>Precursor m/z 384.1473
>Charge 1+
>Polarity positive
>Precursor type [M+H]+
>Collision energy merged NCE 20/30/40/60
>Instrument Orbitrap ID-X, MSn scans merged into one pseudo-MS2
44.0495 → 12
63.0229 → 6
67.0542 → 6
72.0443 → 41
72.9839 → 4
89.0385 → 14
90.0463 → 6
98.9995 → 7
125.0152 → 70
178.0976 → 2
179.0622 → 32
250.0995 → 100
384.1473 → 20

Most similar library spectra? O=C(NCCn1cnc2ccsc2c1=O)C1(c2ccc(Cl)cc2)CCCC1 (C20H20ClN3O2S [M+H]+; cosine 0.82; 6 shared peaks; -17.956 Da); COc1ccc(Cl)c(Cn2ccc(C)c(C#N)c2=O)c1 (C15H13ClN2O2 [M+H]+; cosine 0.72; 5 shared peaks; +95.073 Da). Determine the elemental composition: C21H22ClN3O2. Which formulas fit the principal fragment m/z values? 250.0995 C14H17ClNO+; 179.0622 C11H12Cl+; 125.0152 C7H6Cl+; 90.0463 C7H6+; 89.0385 C7H5+; 72.0443 C3H6NO+; 67.0542 C5H7+; 44.0495 C2H6N+. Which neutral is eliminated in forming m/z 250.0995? C7H6N2O. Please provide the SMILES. O=C(NCCn1cc(-c2ccco2)cn1)C1(c2ccc(Cl)cc2)CCCC1.
